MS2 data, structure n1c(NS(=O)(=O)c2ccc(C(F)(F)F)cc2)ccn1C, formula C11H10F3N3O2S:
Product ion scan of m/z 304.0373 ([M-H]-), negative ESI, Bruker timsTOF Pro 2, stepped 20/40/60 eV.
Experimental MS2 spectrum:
high, > 30 %: 304.038 [C11H9F3N3O2S-], 225.052, 145.028 [C7H4F3-] | mid, 5–30 %: 240.076, 224.044, 208.989 [C7H4F3O2S-], 161.022, 81.034 | low, ≤ 5 %: 96.057
CCS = 162.4
